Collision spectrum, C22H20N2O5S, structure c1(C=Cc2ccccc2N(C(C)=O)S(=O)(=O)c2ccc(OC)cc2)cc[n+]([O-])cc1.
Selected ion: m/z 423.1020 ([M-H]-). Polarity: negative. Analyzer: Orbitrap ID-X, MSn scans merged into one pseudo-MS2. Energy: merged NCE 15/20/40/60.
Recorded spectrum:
strong (>30%): 381.0902 [C20H17N2O4S-] 171.0120 [C7H7O3S-]
medium (5-30%): 423.1002 [C22H19N2O5S-] 251.0819 [C15H11N2O2-] 223.0872 [C14H11N2O-] 181.0769 [C12H9N2-] 108.0214 63.9621 [O2S-]
